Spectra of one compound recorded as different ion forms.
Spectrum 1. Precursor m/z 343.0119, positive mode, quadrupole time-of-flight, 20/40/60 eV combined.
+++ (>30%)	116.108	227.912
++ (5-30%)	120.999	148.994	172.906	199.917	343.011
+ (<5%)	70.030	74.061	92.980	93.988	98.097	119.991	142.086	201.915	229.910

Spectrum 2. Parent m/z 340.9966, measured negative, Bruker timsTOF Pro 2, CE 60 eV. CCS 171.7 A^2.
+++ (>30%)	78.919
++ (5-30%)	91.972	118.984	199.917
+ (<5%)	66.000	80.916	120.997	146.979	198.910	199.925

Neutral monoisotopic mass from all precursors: 342.0046 from 343.0119 as [M+H]+; 342.0039 from 340.9966 as [M-H]-.
- Formula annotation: C13H15BrN2O2S
- Note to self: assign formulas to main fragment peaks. from the [M+H]+ precursor, 227.912 C7H3BrNOS+, 199.917 C6H3BrNS+, 148.994 C7H3NOS+, 120.999 C6H3NS+, 116.108 C6H14NO+
- Give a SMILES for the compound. CCC1CN(C(=O)c2cc3cc(Br)sc3[nH]2)CCO1
